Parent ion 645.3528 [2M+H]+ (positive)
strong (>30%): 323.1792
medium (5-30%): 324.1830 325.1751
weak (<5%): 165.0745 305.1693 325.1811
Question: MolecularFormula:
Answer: C17H26N2O2S
Question: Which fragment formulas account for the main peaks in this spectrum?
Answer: 165.0745 C10H13S+
Question: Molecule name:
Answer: 1-{1-[4-(ethylsulfanyl)phenyl]ethyl}-3-[(3-hydroxycyclopentyl)methyl]urea
Question: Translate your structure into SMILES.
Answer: c1(C(C)NC(=O)NCC2CCC(O)C2)ccc(SCC)cc1
Question: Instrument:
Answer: Bruker timsTOF Pro 2
Question: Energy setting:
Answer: 20 eV
Question: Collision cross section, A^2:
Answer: 259.6
